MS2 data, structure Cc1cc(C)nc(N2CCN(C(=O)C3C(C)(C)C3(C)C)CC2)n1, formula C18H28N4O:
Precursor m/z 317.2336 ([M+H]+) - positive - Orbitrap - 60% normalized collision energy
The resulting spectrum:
intense [> 30 %]: 55.0540 [C4H7+]	150.1022 [C8H12N3+]	57.0696 [C4H9+]	125.0956 [C8H13O+]	97.1008 [C7H13+]
moderate [5–30 %]: 69.0695 [C5H9+]	83.0854 [C6H11+]
